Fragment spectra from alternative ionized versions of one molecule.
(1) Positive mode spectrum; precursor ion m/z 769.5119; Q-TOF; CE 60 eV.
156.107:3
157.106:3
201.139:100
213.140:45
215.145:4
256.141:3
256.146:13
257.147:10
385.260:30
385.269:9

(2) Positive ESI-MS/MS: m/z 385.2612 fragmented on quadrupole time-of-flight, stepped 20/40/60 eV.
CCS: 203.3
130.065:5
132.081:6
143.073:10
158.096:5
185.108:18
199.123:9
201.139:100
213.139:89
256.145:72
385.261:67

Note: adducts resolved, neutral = 384.2523 from 769.5119 as [2M+H]+, 384.2539 from 385.2612 as [M+H]+.
Formula: C22H32N4O2
Fragments: from the [2M+H]+ precursor, 385.260 C22H33N4O2+, 256.146 C15H18N3O+, 213.140 C14H17N2+, 201.139 C13H17N2+
Name: N-[(3,5-diethyl-1-phenyl-1H-pyrazol-4-yl)methyl]-3-(hydroxymethyl)-3,4-dimethylpyrrolidine-1-carboxamide
Smiles: CCc1nn(-c2ccccc2)c(CC)c1CNC(=O)N1CC(C)C(C)(CO)C1
